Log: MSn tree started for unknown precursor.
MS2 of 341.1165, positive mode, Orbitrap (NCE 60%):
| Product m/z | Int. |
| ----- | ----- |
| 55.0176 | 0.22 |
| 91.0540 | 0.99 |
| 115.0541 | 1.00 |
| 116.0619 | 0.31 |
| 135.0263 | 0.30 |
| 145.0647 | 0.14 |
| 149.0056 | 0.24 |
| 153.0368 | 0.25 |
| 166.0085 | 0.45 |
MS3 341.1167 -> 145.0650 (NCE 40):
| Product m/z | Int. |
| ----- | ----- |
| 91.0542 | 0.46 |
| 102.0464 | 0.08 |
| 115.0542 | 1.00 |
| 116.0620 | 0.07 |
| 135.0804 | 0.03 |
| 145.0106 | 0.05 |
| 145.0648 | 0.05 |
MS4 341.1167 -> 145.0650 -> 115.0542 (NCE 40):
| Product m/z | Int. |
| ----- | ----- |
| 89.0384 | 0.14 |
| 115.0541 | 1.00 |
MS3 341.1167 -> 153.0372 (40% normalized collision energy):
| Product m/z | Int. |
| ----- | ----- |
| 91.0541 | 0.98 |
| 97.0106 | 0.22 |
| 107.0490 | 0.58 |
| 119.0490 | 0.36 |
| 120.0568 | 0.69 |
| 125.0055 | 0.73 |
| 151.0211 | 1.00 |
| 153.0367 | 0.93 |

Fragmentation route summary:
C15H21N2O5S+ -(C5H12N2O4S)-> C10H9O+ -(CH2O)-> C9H7+
C15H21N2O5S+ -(C7H12N2O4)-> C8H9OS+
ADDUCT: [M+H]+
FORMULA: C15H20N2O5S
SMILES: CC(C)c1ccc(C(=O)O)cc1S(=O)(=O)N1CCNC(=O)CC1
